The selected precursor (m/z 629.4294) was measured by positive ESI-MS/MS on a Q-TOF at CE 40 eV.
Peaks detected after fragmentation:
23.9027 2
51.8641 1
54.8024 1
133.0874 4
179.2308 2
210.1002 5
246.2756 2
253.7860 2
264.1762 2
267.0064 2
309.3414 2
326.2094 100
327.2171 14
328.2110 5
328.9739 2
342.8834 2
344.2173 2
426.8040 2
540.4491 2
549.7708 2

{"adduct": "[2M+Na]+", "neutral_mass": "303.2198", "formula": "C19H29NO2", "precursor_ion": "C38H58N2NaO4+", "name": "N-[(1-hydroxy-2,2-dimethylcyclopentyl)methyl]-2-[3-(propan-2-yl)phenyl]acetamide", "smiles": "CC(C)c1cccc(CC(=O)NCC2(O)CCCC2(C)C)c1"}
